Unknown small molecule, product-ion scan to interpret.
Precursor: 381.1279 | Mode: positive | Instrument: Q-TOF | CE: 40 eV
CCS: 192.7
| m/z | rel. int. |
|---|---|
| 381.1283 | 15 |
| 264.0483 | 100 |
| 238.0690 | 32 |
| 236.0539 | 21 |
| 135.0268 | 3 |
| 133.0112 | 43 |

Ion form [M+H]+; neutral M computed as 381.1279 - 1.0073 = 380.1206.
Candidates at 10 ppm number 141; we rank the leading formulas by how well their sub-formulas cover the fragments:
C21H18ClFN4 +0.6 ppm, 100%
C11H21N6O7P -0.8 ppm, 100%
C21H20N2O3S +3.1 ppm, 100%
NOTE: C21H20N2O3S and C21H18ClFN4 tie on coverage -> reporting C21H20N2O3S (+3.1 ppm, RDBE 13)
Product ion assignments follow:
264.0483 C16H10NOS+, loss of C5H11NO2
238.0690 C15H12NS+, loss of C6H9NO3
236.0539 C15H10NS+, loss of C6H11NO3
We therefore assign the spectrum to O=C(NCC1COCCO1)c1sc(-c2ccccc2)nc1-c1ccccc1, a compound of formula C21H20N2O3S.
Spatial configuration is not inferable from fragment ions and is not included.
